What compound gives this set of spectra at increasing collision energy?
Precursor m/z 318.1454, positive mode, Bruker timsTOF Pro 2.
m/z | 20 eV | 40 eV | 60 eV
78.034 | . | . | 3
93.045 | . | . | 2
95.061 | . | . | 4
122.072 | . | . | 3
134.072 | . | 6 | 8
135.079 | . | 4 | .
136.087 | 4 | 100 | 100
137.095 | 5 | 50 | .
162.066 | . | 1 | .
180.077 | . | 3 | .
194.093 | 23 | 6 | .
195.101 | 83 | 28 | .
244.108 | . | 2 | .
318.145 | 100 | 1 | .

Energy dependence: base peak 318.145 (C16H20N3O4+) at low CE -> 136.087 (C7H10N3+) at high CE.
adduct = [M+H]+
fragments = 194.093 C9H12N3O2+, 136.087 C7H10N3+
formula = C16H19N3O4
smiles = COC(=O)C1CCc2nnc(COc3ccc(OC)cc3)n2C1
